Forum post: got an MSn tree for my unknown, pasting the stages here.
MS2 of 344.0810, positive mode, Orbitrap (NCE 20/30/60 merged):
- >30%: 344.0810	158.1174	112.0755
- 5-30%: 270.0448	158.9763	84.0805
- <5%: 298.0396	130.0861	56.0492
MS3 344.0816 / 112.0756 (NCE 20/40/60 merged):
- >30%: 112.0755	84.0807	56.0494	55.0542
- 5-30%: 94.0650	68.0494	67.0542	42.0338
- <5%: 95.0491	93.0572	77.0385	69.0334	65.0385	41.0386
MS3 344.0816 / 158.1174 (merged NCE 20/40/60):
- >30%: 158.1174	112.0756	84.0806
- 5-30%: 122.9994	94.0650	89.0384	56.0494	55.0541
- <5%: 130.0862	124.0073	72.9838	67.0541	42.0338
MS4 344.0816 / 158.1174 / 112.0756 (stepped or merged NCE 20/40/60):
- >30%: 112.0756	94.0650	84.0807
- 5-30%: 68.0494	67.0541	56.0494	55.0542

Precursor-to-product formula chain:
C16H20Cl2NO3+, minus C10H10Cl2O2 gives C6H10NO+
C16H20Cl2NO3+, minus C8H4Cl2O gives C8H16NO2+, minus C2H6O gives C6H10NO+
Adduct	[M+H]+
Formula	C16H19Cl2NO3
Smiles	C(C)OC(=O)C1CCN(C(=O)Cc2ccc(Cl)c(Cl)c2)CC1
